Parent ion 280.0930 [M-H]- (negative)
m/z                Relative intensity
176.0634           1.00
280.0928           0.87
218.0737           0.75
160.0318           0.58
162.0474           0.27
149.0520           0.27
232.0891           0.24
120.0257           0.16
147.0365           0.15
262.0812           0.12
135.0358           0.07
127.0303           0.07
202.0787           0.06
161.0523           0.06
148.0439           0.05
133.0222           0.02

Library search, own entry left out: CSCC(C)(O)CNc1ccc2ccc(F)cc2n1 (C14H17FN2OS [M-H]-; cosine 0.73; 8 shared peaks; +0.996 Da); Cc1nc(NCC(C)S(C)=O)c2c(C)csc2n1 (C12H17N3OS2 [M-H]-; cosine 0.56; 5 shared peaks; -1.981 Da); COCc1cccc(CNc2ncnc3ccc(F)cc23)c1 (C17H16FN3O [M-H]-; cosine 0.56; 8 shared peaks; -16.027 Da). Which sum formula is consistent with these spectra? C13H16FN3OS. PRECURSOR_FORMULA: C13H15FN3OS-. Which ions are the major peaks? 218.0737 C11H9FN3O-; 176.0634 C9H7FN3-; 162.0474 C8H5FN3-; 160.0318 C8H3FN3-; 149.0520 C8H6FN2-. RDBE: 7. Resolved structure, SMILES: N(CC(C)(O)CSC)c1ncnc2ccc(F)cc12. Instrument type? Bruker timsTOF Pro 2. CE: stepped 20/40/60 eV. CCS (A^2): 161.4.
